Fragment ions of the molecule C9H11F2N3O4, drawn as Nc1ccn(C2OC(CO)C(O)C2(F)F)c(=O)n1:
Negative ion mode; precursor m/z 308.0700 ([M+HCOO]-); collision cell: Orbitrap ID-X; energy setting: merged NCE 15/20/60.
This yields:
41.998:36[CNO-] 44.998:141 65.014:21[C3HN2-] 89.014:22[C5HN2-] 109.020:112 110.035:533[C4H4N3O-] 111.008:38[C5H3O3-] 129.026:58[C5H3F2N2-] 149.035:54[C7H5N2O2-] 179.045:34[C8H7N2O3-] 199.051:22[C8H8FN2O3-] 219.058:260[C8H9F2N2O3-] 222.051:70[C9H8N3O4-] 242.057:95[C9H9FN3O4-] 262.064:999[C9H10F2N3O4-]
